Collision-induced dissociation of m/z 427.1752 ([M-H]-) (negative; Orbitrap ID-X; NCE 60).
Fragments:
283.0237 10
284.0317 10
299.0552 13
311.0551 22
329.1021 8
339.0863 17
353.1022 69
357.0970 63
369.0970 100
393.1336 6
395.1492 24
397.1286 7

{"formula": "C24H28O7", "smiles": "COc1c(O)cc2oc3cc(O)c(CCC(C)(C)O)c(O)c3c(=O)c2c1CC=C(C)C", "name": "Cratoxylone"}
